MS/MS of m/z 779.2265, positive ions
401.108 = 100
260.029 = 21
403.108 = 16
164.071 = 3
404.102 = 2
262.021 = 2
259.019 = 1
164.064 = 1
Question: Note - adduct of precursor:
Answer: [2M+Na]+
Question: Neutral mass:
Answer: 378.1184
Question: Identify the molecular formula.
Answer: C17H22N4O2S2
Question: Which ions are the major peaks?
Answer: 260.029 C10H11N3NaS2+
Question: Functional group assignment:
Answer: amide, thioether, morpholine, thiophene
Question: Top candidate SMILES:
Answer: C(C)(Sc1nnc(Cc2cccs2)n1C1CC1)C(=O)N1CCOCC1
Question: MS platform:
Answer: Bruker timsTOF Pro 2
Question: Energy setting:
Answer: 60 eV
Question: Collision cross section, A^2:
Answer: 268.2
